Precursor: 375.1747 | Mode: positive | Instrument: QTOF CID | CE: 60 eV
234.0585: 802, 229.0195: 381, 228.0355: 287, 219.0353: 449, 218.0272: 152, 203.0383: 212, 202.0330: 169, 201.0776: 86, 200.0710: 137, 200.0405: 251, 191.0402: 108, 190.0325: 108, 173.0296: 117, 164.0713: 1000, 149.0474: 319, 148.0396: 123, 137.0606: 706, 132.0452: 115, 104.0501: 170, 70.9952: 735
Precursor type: [M+H]+
Based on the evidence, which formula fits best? C20H26N2O3S
Q: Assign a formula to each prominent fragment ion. 234.0585 C12H12NO2S+, 229.0195 C12H7NO2S+, 228.0355 C12H8N2OS+, 219.0353 C11H9NO2S+, 137.0606 C8H9O2+
Top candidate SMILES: COc1cccc(-c2nc(CC(=O)NC3CCC(C)CC3)cs2)c1OC
